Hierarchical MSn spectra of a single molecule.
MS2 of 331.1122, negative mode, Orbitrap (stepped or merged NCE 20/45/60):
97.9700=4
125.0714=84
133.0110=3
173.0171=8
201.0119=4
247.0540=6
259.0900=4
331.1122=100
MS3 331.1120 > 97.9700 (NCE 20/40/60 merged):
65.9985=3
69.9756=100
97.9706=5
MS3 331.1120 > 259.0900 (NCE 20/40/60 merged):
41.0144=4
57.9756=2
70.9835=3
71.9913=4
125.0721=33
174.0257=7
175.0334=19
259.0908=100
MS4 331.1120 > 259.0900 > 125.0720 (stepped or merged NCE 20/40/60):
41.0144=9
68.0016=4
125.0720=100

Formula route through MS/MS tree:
C17H19N2O3S- -(C3H4O2)-> C14H15N2OS-
- What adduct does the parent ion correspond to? [M-H]-
- Chemical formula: C17H20N2O3S
- Annotation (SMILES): CCCCC(=O)Nc1nc(-c2ccccc2)c(C(=O)OCC)s1
